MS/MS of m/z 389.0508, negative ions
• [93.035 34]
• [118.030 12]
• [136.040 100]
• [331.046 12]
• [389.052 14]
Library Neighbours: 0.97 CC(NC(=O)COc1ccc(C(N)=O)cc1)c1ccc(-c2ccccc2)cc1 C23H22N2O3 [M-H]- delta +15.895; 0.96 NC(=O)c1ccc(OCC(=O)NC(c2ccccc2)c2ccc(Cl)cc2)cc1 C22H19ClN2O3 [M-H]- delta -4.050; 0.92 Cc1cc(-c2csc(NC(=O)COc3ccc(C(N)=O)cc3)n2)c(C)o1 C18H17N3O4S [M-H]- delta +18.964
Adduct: [M-H]-
Neutral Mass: 390.0579
Formula: C18H19BrN2O3
Smiles: CCC(NC(=O)COc1ccc(C(N)=O)cc1)c1ccc(Br)cc1
Instrument: Bruker timsTOF Pro 2
Collision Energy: stepped 20/40/60 eV
Ccs: 182.9
